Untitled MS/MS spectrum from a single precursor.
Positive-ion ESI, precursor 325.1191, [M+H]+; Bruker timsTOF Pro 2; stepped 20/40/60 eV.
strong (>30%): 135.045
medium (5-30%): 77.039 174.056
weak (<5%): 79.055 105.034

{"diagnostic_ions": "135.045 = methylenedioxybenzyl or methoxybenzoyl; 105.034 = benzoyl; 77.039 = phenyl", "formula": "C18H16N2O4", "groups": "amide; lactam; benzene ring", "smiles": "O=C1CCc2cc(C(=O)NCc3ccc4c(c3)OCO4)ccc2N1", "name": "N-[(1,3-dioxaindan-5-yl)methyl]-2-oxo-1,2,3,4-tetrahydroquinoline-6-carboxamide"}
